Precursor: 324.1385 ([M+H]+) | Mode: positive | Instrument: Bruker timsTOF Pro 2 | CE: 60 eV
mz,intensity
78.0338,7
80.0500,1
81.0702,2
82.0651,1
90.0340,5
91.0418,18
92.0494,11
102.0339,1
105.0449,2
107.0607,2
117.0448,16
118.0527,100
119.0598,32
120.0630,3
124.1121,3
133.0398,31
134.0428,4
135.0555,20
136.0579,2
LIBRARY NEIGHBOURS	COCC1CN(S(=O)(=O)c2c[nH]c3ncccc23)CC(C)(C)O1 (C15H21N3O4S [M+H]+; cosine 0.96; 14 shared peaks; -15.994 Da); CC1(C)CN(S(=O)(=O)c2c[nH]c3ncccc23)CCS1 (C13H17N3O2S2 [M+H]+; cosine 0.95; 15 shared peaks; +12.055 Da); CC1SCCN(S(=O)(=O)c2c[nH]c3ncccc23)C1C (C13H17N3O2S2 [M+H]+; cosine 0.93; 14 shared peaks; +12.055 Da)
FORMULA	C15H21N3O3S
FRAGMENTS	118.0527 C7H6N2+; 117.0448 C7H5N2+
SMILES	CC1(C)CC(O)CCN(S(=O)(=O)c2c[nH]c3ncccc23)C1
